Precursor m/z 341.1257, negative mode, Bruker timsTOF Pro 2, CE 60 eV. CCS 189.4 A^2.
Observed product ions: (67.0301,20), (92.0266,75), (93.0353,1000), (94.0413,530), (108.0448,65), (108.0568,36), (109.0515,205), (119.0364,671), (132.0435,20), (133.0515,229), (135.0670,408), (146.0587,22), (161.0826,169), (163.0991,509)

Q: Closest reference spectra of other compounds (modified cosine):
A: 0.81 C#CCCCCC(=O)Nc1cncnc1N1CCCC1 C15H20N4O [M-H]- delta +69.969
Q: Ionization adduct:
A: [M-H]-
Q: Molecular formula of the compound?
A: C17H18N4O4
Q: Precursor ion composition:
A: C17H17N4O4-
Q: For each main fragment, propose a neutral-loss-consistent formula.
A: 119.0364 C5H3N4-, 94.0413 C4H4N3-, 93.0353 C6H5O-
Q: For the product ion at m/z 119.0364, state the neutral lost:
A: C12H14O4
Q: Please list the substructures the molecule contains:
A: carboxylic acid; amide; benzene ring; pyrrolidine; pyrimidine
Q: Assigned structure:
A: O=C(O)COc1ccc(C(=O)Nc2cncnc2N2CCCC2)cc1
